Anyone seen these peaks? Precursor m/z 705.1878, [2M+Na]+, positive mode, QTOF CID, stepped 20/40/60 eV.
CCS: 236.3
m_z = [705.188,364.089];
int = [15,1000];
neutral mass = 341.0987
formula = C15H14F3N3O3
